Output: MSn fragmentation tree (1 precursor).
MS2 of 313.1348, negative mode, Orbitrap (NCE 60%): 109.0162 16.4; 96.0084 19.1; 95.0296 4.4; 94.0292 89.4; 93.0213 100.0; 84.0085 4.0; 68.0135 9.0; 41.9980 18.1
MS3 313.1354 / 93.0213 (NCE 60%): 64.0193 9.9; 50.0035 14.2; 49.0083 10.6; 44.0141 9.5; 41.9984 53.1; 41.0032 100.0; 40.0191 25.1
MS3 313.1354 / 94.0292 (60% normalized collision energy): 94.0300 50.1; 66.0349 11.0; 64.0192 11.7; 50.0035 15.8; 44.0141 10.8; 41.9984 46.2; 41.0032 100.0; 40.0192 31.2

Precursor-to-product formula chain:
C18H18FN2O2-, minus C13H15FNO gives C5H3NO-
C18H18FN2O2-, minus C13H14FNO gives C5H4NO-
Adduct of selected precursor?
[M-H]-
What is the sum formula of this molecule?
C18H19FN2O2
Translate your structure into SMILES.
O=C(NCc1ccc(F)cc1)c1ccnc(OC2CCCC2)c1
